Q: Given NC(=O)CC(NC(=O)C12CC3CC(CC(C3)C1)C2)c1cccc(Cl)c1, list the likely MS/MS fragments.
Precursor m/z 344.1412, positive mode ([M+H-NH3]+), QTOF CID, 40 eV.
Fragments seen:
strong (>30%): 135.117
medium (5-30%): 165.010 180.139
weak (<5%): 137.015
CCS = 184.7
